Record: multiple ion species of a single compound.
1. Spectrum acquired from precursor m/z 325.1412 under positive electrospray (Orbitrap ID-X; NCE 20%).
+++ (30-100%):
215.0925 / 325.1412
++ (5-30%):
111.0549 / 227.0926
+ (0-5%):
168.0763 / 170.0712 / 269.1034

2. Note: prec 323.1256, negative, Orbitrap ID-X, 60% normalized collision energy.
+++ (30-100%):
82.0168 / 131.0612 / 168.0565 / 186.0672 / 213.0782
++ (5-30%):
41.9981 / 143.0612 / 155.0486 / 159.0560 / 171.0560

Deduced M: 324.1339 from 325.1412 as [M+H]+, 324.1329 from 323.1256 as [M-H]-.
formula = C16H16N6O2
fragments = from the [M+H]+ precursor, 227.0926 C12H11N4O+, 215.0925 C11H11N4O+, 111.0549 C5H7N2O+
smiles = Cc1noc(CCN2CC(O)=C(c3nc4ccccc4[nH]3)C2=N)n1
